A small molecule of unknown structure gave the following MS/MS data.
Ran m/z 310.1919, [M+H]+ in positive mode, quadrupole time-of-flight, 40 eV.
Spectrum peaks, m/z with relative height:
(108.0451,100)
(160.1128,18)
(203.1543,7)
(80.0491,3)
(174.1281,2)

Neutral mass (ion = [M+H]+): 310.1919 - 1.0073 = 309.1846 Da.
Accurate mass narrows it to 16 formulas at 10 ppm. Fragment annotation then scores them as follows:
C19H23N3O +1.7 ppm, 100%
C16H24FN3O2 -2.0 ppm, 100%
C16H27N3OS -9.2 ppm, 100%
Tied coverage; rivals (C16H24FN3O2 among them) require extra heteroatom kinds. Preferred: C19H23N3O, +1.7 ppm, RDBE 10.
So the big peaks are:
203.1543 C13H19N2+, loss of C6H5NO
160.1128 C11H14N+, loss of C8H10N2O
108.0451 C6H6NO+, loss of C13H18N2
The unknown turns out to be 2-methyl-3-{5-methyl-4-phenyl-octahydropyrrolo[3,4-c]pyrrole-2-carbonyl}-1H-pyrrole; its formula is C19H23N3O and its SMILES is Cc1[nH]ccc1C(=O)N1CC2CN(C)C(c3ccccc3)C2C1.
